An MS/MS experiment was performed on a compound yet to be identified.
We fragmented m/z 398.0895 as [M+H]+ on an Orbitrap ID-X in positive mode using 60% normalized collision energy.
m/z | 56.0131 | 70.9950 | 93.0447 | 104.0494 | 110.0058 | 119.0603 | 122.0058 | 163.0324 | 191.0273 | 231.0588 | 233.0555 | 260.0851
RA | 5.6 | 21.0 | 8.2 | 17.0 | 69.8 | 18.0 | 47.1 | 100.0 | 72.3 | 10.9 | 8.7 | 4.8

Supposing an [M+H]+ ion, M works out to 398.0895 - 1.0073 = 397.0822 Da.
90 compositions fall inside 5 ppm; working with C16H14F3N5O2S (+0.5 ppm; RDBE 11).
Fragments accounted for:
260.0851 C13H14N3OS+, loss of C3HF3N2O
231.0588 C12H11N2OS+, loss of C4H4F3N3O
191.0273 C9H7N2OS+, loss of C7H8F3N3O
163.0324 C8H7N2S+, loss of C8H8F3N3O2
110.0058 C5H4NS+, loss of C11H11F3N4O2
93.0447 C5H5N2+, loss of C11H10F3N3O2S
56.0131 C2H2NO+, loss of C14H13F3N4OS
Explained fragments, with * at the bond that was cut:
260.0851 *C1CCN(C(=O)c2sc(-n3cccc3)nc2C)C1
191.0273 *C(=O)c1sc(-n2cccc2)nc1C
163.0324 *c1sc(-n2cccc2)nc1C
Structure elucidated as Cc1nc(-n2cccc2)sc1C(=O)N1CCC(c2noc(C(F)(F)F)n2)C1; its formula is C16H14F3N5O2S.
Isomeric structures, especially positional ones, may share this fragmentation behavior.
